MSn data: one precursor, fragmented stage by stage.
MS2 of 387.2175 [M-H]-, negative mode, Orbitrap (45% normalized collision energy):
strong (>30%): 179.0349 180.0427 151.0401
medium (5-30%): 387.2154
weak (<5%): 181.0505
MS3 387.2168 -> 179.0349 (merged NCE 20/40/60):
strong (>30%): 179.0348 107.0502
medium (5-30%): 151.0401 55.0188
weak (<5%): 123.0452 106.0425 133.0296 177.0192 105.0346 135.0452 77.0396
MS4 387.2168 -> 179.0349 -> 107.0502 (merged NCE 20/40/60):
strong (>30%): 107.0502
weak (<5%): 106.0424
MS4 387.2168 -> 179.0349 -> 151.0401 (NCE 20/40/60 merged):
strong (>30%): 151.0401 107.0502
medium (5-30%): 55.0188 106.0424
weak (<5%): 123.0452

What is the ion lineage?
C23H31O5- -(C14H24O)-> C9H7O4- -(C2O3)-> C7H7O-
C23H31O5- -(C14H24O)-> C9H7O4- -(CO)-> C8H7O3-
{"formula": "C23H32O5", "class": "Organic oxygen compounds > Organooxygen compounds > Carbonyl compounds", "smiles": "CC1CCC2C(=CCC(O)C2(C)C)C1(C)Cc1c(O)cc(CO)c(C=O)c1O", "name": "Myrothecisin D"}
